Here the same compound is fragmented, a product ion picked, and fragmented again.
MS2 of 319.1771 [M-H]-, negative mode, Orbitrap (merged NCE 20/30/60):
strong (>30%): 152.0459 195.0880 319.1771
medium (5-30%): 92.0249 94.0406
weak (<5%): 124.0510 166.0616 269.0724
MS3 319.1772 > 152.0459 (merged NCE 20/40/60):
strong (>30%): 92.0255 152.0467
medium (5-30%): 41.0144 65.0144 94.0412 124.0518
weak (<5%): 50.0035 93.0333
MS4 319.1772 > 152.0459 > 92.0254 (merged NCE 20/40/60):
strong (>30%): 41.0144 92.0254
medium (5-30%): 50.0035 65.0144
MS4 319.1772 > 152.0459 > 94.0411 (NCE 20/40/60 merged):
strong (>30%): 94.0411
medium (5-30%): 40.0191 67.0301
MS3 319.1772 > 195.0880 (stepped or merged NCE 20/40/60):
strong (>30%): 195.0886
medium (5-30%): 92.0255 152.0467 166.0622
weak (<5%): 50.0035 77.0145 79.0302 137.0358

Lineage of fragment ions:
C16H23N4O3- -(C10H17NO)-> C6H6N3O2- -(C2H4O2)-> C4H2N3-
C16H23N4O3- -(C10H17NO)-> C6H6N3O2- -(C2H2O2)-> C4H4N3-
C16H23N4O3- -(C8H12O)-> C8H11N4O2-
Q: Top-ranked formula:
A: C16H24N4O3
Q: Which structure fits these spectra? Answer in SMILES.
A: COC(=O)c1nccc(NCCNC(=O)CC2CCCCC2)n1
